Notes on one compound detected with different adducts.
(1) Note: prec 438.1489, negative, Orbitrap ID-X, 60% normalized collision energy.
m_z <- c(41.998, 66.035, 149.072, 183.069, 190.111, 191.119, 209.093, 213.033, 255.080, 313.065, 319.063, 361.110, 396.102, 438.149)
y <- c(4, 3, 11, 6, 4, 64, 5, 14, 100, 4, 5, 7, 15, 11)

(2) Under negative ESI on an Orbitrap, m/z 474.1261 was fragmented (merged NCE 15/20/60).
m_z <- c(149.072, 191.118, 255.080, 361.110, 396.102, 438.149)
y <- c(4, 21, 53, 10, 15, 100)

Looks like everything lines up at 439.1562 from 438.1489 as [M-H]-, 439.1567 from 474.1261 as [M+Cl]- neutral.
Candidate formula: C23H25N3O4S. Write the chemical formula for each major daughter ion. from the [M-H]- precursor, 396.102 C20H18N3O4S-, 255.080 C11H15N2O3S-, 213.033 C8H9N2O3S-, 191.119 C11H15N2O-, 149.072 C8H9N2O-. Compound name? 1-OXO-N-(4-PHENOXYPHENYL)-2-(PROPAN-2-YL)-1H,2H,3H,4H,5H-PYRROLO[1,2-A][1,4]DIAZEPINE-8-SULFONAMIDE. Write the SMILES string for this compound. CC(C)N1CCCn2cc(S(=O)(=O)Nc3ccc(Oc4ccccc4)cc3)cc2C1=O.
